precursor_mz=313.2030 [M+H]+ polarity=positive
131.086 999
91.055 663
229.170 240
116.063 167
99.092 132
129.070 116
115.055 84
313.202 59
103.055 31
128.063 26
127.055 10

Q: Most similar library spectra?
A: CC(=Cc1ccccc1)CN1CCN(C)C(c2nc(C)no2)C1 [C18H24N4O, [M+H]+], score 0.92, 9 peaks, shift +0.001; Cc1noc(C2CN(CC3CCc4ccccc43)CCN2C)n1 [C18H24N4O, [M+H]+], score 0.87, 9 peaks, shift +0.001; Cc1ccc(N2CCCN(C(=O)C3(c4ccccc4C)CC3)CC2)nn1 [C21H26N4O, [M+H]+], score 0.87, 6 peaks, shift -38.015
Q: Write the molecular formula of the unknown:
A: C18H24N4O
Q: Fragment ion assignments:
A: 229.170 C15H21N2+; 131.086 C10H11+; 129.070 C10H9+; 116.063 C9H8+; 115.055 C9H7+; 103.055 C8H7+; 99.092 C5H11N2+; 91.055 C7H7+
Q: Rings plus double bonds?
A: 9
Q: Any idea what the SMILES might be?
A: Cc1noc(C2CN(CC3CC3c3ccccc3)CCN2C)n1
Q: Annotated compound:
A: 1-methyl-2-(3-methyl-1,2,4-oxadiazol-5-yl)-4-{[(1R,2R)-2-phenylcyclopropyl]methyl}piperazine
Q: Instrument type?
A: Bruker timsTOF Pro 2
Q: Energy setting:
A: 20/40/60 eV combined
Q: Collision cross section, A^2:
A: 180.8
